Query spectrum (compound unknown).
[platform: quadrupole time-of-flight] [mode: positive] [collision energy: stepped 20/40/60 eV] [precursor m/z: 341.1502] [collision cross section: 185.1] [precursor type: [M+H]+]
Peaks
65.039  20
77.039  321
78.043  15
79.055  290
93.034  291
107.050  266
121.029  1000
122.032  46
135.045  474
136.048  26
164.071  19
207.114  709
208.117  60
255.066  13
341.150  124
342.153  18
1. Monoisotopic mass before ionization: 340.1423
2. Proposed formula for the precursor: C19H21N2O4+
3. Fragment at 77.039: C6H5+
4. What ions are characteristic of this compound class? 77.039 = phenyl
5. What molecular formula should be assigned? C19H20N2O4
6. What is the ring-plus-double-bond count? 11
7. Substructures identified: amide; phenol; benzene ring; piperazine; furan
8. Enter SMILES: O=C(c1cccc(O)c1)N1CCN(C(=O)C2CC2c2ccco2)CC1
